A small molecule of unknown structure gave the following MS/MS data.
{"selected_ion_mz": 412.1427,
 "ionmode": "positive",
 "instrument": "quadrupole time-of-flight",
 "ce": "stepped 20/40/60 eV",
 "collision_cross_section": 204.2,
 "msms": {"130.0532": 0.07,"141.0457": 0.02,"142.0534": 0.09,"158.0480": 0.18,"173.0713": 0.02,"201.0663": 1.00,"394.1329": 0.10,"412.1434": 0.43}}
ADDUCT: [M+H]+
NEUTRAL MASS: 411.1350
NEUTRAL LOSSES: H2O (water) to 394.1329
FORMULA: C22H22ClN3O3
GROUPS: amide; alcohol; methoxy; benzene ring; pyrrolidine; pyrazole; aryl chloride
SMILES: COc1ccc(-n2ccc(C(=O)N3CCC(O)(Cc4cccc(Cl)c4)C3)n2)cc1
